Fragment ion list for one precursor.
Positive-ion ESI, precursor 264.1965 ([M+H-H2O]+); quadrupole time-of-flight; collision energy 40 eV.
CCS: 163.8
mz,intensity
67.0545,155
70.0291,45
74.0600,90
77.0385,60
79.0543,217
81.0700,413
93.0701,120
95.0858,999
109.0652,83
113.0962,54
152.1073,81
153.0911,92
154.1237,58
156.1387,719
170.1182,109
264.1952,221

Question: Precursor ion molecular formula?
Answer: C16H26NO2+
Question: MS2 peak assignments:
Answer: 156.1387 C9H18NO+; 95.0858 C7H11+; 81.0700 C6H9+
Question: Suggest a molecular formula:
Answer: C16H27NO3
Question: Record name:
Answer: 3-(1-hydroxycyclobutyl)-1-{1-oxa-4-azaspiro[5.5]undecan-4-yl}propan-1-one
Question: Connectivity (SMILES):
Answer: O=C(CCC1(O)CCC1)N1CCOC2(CCCCC2)C1
